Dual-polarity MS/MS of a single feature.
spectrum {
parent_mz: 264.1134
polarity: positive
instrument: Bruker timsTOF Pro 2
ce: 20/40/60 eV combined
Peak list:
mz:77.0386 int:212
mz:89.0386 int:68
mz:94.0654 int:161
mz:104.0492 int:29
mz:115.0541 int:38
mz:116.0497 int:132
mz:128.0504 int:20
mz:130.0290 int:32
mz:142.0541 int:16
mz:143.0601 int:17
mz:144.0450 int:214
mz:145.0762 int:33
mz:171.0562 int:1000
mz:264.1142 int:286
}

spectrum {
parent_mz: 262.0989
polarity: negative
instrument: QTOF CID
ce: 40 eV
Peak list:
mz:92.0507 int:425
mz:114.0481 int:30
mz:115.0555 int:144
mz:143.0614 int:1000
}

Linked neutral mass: 263.1061 from 264.1134 as [M+H]+, 263.1062 from 262.0989 as [M-H]-
Formula: C16H13N3O
Fragments: from the [M-H]- precursor, 143.0614 C9H7N2-, 92.0507 C6H6N-
Smiles: O=C(Nc1ccccc1)c1c[nH]nc1-c1ccccc1
Name: N,3-diphenyl-1H-pyrazole-4-carboxamide
